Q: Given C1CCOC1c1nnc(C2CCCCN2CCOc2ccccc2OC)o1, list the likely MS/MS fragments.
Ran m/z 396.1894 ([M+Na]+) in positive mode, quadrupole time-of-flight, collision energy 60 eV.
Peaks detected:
83.0735 = 31% C5H9N+ / 96.0817 = 100% C6H10N+ / 121.0653 = 29% C8H9O+ / 192.1497 = 8% C11H18N3+ / 225.1640 = 3% / 235.1560 = 19% C14H21NO2+
CCS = 257.7
